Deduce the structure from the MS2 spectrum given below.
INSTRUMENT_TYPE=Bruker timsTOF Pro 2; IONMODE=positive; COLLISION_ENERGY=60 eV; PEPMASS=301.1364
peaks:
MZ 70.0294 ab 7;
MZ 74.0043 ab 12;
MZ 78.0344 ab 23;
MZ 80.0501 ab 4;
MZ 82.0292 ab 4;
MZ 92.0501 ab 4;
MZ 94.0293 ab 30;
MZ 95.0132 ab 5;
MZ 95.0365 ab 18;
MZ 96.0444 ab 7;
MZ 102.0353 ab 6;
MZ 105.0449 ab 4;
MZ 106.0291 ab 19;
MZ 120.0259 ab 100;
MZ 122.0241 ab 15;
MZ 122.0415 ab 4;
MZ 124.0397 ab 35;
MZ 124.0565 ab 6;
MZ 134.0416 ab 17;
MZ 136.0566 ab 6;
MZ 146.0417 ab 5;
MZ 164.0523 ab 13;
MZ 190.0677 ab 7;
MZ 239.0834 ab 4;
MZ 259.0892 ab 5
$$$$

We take [M+H]+, so the intact neutral weighs 301.1364 - 1.0073 = 300.1291 Da.
Of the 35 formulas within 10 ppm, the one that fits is C14H18F2N2O3 (+1.9 ppm, RDBE 6).
Fragment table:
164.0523 C6H8F2NO2+, loss of C8H11NO
134.0416 C5H6F2NO+, loss of C9H13NO2
124.0397 C6H6NO2+, loss of C8H13F2NO
122.0241 C6H4NO2+, loss of C8H15F2NO
120.0259 C4H4F2NO+, loss of C10H15NO2
106.0291 C6H4NO+, loss of C8H15F2NO2
95.0365 C5H5NO+, loss of C9H14F2NO2
94.0293 C5H4NO+, loss of C9H15F2NO2
78.0344 C5H4N+, loss of C9H15F2NO3
In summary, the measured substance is CC(C)Oc1ccc(C(=O)N2CCOCC(F)(F)C2)cn1, of composition C14H18F2N2O3.
Closely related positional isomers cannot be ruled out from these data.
